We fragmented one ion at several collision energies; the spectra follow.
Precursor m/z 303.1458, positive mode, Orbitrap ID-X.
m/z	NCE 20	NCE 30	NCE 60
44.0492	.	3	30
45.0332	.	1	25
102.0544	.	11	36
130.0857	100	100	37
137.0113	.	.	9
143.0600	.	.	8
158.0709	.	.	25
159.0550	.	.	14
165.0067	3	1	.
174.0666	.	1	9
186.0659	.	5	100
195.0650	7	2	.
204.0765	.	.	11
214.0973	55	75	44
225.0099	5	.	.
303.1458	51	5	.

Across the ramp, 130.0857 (C6H12NO2+) is the base peak at the low end and 186.0659 (C10H8N3O+) at the high end.
1. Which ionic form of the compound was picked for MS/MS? [M+H]+
2. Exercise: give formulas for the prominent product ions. 214.0973 C12H12N3O+, 204.0765 C10H10N3O2+, 186.0659 C10H8N3O+, 158.0709 C9H8N3+, 130.0857 C6H12NO2+, 102.0544 C4H8NO2+, 45.0332 C2H5O+, 44.0492 C2H6N+
3. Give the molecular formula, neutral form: C15H18N4O3
4. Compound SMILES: COCC(=O)NCCCn1nc(-c2cccnc2)ccc1=O
